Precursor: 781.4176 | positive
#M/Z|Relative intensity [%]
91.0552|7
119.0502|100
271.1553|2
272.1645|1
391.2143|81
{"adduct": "[2M+H]+", "neutral_mass": "390.2056", "formula": "C23H26N4O2", "groups": "amide; nitrile; benzene ring; pyridine; piperidine", "smiles": "Cc1cccc(C(=O)N2CCC(C3OCCC3Nc3ccc(C#N)cn3)CC2)c1", "instrument": "Bruker timsTOF Pro 2", "collision_energy": "60 eV", "ccs": "275.7"}
